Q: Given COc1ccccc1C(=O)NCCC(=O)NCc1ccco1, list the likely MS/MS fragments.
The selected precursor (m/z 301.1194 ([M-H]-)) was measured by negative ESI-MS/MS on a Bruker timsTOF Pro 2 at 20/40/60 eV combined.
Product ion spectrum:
Mass = 79.019 96.045 136.042 150.056 204.062 204.067 221.094 301.120
RA = 12 100 12 78 2 5 7 92
ann = [C5H3O-] [C5H6NO-] [C7H6NO2-] [C8H8NO2-] - [C11H10NO3-] [C11H13N2O3-] [C16H17N2O4-]
